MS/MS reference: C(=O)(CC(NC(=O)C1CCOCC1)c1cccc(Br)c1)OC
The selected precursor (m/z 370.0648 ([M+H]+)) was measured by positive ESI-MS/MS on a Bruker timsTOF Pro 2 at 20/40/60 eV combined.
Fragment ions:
370.0653 (24, C16H21BrNO4+), 208.9609 (21, C9H6BrO+), 198.9757 (100, C8H8BrO+), 183.9755 (37, C7H7BrN+), 130.0869 (60, C6H12NO2+), 113.0606 (30, C6H9O2+), 102.0462 (23), 91.0538 (20, C7H7+), 85.0651 (67, C5H9O+), 67.0540 (22, C5H7+)
